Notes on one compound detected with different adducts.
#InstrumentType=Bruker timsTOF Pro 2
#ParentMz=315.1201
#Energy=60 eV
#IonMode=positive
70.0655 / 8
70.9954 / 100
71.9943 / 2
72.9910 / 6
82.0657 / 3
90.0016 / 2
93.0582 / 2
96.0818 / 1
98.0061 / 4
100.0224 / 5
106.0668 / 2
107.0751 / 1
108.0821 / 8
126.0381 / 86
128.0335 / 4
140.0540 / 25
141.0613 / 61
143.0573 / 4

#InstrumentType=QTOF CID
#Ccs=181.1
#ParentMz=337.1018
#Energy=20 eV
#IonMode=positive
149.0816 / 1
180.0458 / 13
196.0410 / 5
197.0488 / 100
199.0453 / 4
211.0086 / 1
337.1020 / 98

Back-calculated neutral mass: 314.1128 from 315.1201 as [M+H]+; 314.1126 from 337.1018 as [M+Na]+.
Suggest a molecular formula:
C14H22N2O2S2
Annotated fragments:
from the [M+H]+ precursor, 141.0613 C7H11NS+, 140.0540 C7H10NS+, 126.0381 C6H8NS+, 108.0821 C7H10N+, 70.0655 C4H8N+
Name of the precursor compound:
N-cyclopentyl-2-{[2-(propan-2-yl)-1,3-thiazol-4-yl]methanesulfinyl}acetamide
Q: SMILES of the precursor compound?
CC(C)c1nc(CS(=O)CC(=O)NC2CCCC2)cs1
